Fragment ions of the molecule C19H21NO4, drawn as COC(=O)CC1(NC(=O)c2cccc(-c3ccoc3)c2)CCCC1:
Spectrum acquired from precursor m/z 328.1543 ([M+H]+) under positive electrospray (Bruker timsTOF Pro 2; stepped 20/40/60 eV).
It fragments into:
strong (>30%): 188.071 [C11H10NO2+] 115.055 [C9H7+] 171.045 [C11H7O2+]
medium (5-30%): 109.065 [C7H9O+] 117.070 [C9H9+] 296.129 [C18H18NO3+] 127.055 [C10H7+] 145.065 [C10H9O+] 81.071 [C6H9+] 143.050 [C10H7O+] 254.118 [C16H16NO2+] 79.055 [C6H7+]
Ion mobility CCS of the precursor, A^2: 180.6
